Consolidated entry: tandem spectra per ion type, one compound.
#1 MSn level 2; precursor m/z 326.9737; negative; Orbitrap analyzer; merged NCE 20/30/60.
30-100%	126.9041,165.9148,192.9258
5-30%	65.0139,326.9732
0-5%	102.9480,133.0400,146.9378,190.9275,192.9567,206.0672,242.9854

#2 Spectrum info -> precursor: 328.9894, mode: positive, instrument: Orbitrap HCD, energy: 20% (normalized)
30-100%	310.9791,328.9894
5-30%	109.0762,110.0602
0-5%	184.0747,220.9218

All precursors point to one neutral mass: 327.9810 from 326.9737 as [M-H]-, 327.9821 from 328.9894 as [M+H]+.
So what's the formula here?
C10H9IN4O
MS2 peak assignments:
from the [M-H]- precursor, 192.9258 C3H2IN2-, 126.9041 I-, 65.0139 C3HN2-
Putative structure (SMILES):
O=C(NCc1ccccn1)c1[nH]ncc1I
